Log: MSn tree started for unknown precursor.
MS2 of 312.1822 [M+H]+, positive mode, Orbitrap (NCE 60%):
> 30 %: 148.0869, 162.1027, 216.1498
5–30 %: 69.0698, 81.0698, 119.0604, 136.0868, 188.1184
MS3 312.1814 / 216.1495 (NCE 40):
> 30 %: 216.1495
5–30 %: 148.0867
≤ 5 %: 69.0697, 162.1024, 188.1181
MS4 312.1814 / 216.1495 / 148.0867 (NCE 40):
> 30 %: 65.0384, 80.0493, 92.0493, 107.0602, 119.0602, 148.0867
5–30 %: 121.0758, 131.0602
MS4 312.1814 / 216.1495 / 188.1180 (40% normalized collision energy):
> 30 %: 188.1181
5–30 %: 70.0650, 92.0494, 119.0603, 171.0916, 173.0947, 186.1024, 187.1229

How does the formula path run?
C17H22N5O+, minus C4H4N2O gives C13H18N3+, minus C5H8 gives C8H10N3+
C17H22N5O+, minus C4H4N2O gives C13H18N3+, minus C2H4 gives C11H14N3+
formula	C17H21N5O
smiles	O=c1ccncn1CC1CCN(c2ncnc3c2CCC3)CC1
